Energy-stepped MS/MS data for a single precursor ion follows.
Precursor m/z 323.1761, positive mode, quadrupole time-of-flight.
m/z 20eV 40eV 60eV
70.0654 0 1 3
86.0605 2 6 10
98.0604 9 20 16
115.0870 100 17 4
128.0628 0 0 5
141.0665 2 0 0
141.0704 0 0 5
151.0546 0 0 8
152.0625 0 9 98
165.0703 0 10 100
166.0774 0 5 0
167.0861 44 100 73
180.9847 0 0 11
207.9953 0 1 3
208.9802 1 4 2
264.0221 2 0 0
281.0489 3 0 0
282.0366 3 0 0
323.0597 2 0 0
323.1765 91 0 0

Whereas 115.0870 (C5H11N2O+) is the most intense fragment under gentle conditions, 165.0703 (C13H9+) prevails under harsh ones.
Identify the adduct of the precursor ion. [M+H]+. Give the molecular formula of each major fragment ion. 167.0861 C13H11+, 165.0703 C13H9+, 115.0870 C5H11N2O+, 98.0604 C5H8NO+. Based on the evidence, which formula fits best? C20H22N2O2. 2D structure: NC(=O)C1CCN(C(=O)CC(c2ccccc2)c2ccccc2)C1.
